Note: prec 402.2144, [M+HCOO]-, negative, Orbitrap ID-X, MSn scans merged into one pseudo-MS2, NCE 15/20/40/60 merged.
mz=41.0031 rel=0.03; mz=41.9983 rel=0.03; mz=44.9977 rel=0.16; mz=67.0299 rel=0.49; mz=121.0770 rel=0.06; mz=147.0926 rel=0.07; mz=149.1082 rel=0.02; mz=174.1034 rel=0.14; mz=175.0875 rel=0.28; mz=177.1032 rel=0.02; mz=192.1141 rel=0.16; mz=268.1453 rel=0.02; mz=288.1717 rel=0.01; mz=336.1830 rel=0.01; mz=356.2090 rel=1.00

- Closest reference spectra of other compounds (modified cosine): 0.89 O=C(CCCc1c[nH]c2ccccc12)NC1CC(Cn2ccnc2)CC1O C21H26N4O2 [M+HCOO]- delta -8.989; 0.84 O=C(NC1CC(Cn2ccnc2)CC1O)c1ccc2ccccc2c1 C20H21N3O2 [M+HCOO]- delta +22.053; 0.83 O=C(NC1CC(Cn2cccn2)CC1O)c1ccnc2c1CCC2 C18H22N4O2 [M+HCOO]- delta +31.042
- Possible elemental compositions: C19H35NOS2 (+0.5 ppm), C19H27N5O2 (-0.8 ppm), C10H29FN9O2P (-1.1 ppm); 15 CHNOPSFCl formulas within 5 ppm
- Give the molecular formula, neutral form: C19H27N5O2
- Substructure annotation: amide, alcohol, pyrazole
- Structure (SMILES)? C1CCc2[nH]nc(CCC(=O)NC3CC(Cn4cccn4)CC3O)c2C1
